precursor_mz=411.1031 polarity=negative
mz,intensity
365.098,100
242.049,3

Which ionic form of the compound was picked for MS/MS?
[M+HCOO]-
MONOISOTOPIC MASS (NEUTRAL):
366.1050
Give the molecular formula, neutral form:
C17H19FN2O4S
Major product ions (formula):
365.098 C17H18FN2O4S-, 242.049 C10H12NO4S-
Tentative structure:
COc1cccc(C(=O)NCCS(=O)(=O)NCc2ccc(F)cc2)c1
Instrument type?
Orbitrap ID-X
Collision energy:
NCE 15%
